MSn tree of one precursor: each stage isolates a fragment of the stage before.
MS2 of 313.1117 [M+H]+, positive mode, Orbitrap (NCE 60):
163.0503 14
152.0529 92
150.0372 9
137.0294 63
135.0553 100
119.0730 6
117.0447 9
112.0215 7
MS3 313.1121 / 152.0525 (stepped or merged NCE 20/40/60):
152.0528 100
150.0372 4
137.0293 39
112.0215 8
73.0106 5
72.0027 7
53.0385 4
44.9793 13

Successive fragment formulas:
C16H17N4OS+, minus C8H7N3O gives C8H10NS+
Elemental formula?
C16H16N4OS
Resolved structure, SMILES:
Cc1csc(C2CCCN2C(=O)c2ccc3cc[nH]c3n2)n1
